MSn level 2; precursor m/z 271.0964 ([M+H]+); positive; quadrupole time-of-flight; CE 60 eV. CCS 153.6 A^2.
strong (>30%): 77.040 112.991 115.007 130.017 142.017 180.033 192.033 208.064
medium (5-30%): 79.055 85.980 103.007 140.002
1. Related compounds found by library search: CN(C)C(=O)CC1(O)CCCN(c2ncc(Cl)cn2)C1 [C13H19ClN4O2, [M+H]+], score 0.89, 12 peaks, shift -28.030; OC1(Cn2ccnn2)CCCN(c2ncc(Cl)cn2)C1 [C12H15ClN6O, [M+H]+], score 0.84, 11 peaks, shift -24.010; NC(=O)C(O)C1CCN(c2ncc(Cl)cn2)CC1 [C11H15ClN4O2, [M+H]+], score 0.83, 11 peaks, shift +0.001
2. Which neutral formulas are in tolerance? C8H18N2O6S (+2.1 ppm), C11H15ClN4O2 (+2.9 ppm), C7H8F2N10 (-3.8 ppm); 32 CHNOPSFCl formulas within 10 ppm
3. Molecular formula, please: C11H15ClN4O2
4. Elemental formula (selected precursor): C11H16ClN4O2+
5. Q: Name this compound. 2-[1-(5-chloropyrimidin-2-yl)-3-hydroxypiperidin-3-yl]acetamide
6. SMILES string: NC(=O)CC1(O)CCCN(c2ncc(Cl)cn2)C1
